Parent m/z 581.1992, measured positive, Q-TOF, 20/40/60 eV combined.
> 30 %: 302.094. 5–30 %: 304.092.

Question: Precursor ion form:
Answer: [2M+Na]+
Question: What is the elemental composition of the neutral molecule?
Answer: C13H17N3O2S
